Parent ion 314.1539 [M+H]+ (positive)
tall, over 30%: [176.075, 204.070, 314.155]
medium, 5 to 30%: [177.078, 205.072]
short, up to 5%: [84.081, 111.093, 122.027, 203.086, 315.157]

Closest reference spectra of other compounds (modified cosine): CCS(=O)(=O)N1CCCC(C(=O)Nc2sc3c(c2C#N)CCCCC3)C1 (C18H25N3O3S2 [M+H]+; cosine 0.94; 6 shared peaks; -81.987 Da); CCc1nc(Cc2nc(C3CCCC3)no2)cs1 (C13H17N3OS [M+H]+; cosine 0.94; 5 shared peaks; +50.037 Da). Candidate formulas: C14H23N3O3S (+2.0 ppm), C11H22ClF2N5O (-4.7 ppm), C15H16FN7 (+4.8 ppm), C16H24ClNO3 (+6.9 ppm); 33 CHNOPSFCl formulas within 10 ppm. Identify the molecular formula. C14H23N3O3S. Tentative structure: CCS(=O)(=O)N1CCCC(C(=O)NCC2(C#N)CCC2)C1. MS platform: Bruker timsTOF Pro 2. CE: 20 eV. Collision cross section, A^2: 169.8.
